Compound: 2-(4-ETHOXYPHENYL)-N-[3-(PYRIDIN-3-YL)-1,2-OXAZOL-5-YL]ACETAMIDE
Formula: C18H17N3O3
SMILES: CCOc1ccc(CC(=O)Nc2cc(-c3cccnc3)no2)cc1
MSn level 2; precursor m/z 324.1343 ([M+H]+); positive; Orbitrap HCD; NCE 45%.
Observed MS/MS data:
135.055:999 105.045:733 107.049:720[C7H7O+] 135.080:650[C9H11O+] 162.066:530[C8H8N3O+] 98.023:457 117.045:336[C7H5N2+] 163.050:317 107.060:301 79.041:254[C5H5N+] 144.056:239[C8H6N3+] 145.039:189[C8H5N2O+] 324.135:110[C18H18N3O3+] 119.060:101[C7H7N2+] 42.034:86[C2H4N+] 134.071:78[C7H8N3+]
